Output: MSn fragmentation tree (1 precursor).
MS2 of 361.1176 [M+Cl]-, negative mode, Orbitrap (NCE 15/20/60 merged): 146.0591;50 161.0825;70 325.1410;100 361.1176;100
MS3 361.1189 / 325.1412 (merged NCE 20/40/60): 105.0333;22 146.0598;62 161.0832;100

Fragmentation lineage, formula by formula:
C16H18ClN6O2-, minus ClH gives C16H17N6O2-
Formula	C16H18N6O2
Smiles	COc1ncccc1CNC(=O)Nc1cnc2c(c1)c(C)nn2C
